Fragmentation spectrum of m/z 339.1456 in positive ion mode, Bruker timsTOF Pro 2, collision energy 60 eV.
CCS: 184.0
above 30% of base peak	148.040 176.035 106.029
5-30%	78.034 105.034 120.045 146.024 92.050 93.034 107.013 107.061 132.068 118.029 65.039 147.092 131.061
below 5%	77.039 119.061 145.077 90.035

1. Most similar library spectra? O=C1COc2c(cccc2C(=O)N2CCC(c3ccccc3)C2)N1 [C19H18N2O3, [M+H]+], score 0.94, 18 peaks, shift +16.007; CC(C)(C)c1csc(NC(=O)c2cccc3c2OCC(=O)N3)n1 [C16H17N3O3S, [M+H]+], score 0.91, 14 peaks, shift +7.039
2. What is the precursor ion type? [M+H]+
3. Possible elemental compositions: C18H18N4O3 (+1.3 ppm), C16H20F2N4S (+1.9 ppm), C15H22ClF3N2O (+3.1 ppm), C10H23ClN8OS (-6.2 ppm), C16H28Cl2O3 (-9.5 ppm); 56 CHNOPSFCl formulas within 10 ppm
4. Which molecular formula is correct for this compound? C18H18N4O3
5. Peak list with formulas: 176.035 C9H6NO3+, 148.040 C8H6NO2+, 106.029 C6H4NO+, 105.034 C7H5O+, 78.034 C5H4N+
6. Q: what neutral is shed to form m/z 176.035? C9H13N3
7. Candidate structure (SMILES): O=C1COc2c(cccc2C(=O)NC2CCN(c3ccccn3)C2)N1
